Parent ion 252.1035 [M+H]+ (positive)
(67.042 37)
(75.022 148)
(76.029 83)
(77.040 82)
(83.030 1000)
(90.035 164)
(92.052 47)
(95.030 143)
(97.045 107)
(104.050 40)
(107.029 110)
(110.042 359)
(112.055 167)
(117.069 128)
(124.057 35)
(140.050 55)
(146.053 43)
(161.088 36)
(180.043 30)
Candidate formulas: C13H14FNO3 (+1.8 ppm), C16H13NO2 (+6.4 ppm), C11H11F2N5 (-8.1 ppm), C8H17N3O4S (+8.9 ppm), C11H14ClN5 (+9.8 ppm); 17 CHNOPSFCl formulas within 10 ppm
Neutral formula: C13H14FNO3
Output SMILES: CC(=O)Nc1ccc(F)c(C(=O)OCC2CC2)c1
Instrument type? Bruker timsTOF Pro 2
CE: 60 eV
Collision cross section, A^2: 154.8
